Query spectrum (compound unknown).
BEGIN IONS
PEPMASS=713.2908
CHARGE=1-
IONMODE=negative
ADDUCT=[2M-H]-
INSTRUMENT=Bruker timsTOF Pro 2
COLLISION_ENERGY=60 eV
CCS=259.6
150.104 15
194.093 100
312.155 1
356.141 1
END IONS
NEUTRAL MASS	357.1489
FORMULA	C19H20FN3O3
RDBE	11
SMILES	O=C(O)c1cn[nH]c1C1CCCCN1C(=O)CC=Cc1ccc(F)cc1
